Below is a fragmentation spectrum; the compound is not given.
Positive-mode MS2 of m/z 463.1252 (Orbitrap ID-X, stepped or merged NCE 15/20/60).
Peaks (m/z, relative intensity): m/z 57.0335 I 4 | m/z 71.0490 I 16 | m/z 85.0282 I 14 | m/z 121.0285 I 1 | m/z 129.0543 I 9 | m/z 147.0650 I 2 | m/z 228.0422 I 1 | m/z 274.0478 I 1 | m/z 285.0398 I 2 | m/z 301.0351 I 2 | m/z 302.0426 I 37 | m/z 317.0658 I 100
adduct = [M+H]+
formula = C22H22O11
smiles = COc1cc(O)c2c(=O)c(OC3OC(C)C(O)C(O)C3O)c(-c3ccc(O)cc3)oc2c1O
